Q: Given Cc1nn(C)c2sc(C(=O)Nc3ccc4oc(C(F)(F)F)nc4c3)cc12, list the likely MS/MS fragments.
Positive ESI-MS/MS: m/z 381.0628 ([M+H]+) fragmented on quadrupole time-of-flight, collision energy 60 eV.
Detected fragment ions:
201.0276 100
135.0142 57
136.0207 40
137.0177 36
110.0065 34
151.0332 33
106.0295 31
119.0611 26
